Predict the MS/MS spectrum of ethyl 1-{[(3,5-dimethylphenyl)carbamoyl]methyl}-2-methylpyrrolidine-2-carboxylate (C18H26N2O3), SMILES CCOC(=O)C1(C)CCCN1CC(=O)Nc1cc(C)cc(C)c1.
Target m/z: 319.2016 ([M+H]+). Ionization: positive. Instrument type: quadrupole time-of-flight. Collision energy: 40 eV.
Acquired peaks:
84.0812[3] [C5H10N+]
96.0816[41] [C6H10N+]
98.0970[8] [C6H12N+]
112.1132[4] [C7H14N+]
114.0923[7] [C6H12NO+]
124.0766[6] [C7H10NO+]
134.0976[3] [C9H12N+]
142.0872[5] [C7H12NO2+]
142.1235[100] [C8H16NO+]
170.1185[24] [C9H16NO2+]
245.1657[39] [C15H21N2O+]
CCS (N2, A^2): 180.4
